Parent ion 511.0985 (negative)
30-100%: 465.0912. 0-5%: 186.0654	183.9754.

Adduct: [M+HCOO]-
Neutral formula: C23H23BrN4O2
Proposed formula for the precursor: C24H24BrN4O4-
Canonical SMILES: Cc1cc(Br)ccc1NC(=O)C1CCN(C(=O)c2cccn2-c2cccnc2)CC1
Which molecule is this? N-(4-BROMO-2-METHYLPHENYL)-1-[1-(PYRIDIN-3-YL)-1H-PYRROLE-2-CARBONYL]PIPERIDINE-4-CARBOXAMIDE
Which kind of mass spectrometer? Orbitrap ID-X
Energy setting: 20% (normalized)
